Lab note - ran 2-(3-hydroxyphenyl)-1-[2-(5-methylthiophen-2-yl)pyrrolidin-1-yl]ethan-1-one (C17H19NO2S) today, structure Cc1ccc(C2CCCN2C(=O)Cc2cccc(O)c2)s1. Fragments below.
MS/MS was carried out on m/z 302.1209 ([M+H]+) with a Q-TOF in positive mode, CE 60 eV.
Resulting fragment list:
30-100% at m/z 77.0397 [C6H5+],91.0551 [C7H7+],107.0503 [C7H7O+],111.0270 [C6H7S+],115.0552,117.0707,135.0269 [C8H7S+],136.0342 [C8H8S+].
5-30% at m/z 70.0664 [C4H8N+],79.0557 [C6H7+],97.0113 [C5H5S+],105.0706,123.0268 [C7H7S+],134.0188 [C8H6S+],149.0423 [C9H9S+],151.0586 [C9H11S+].
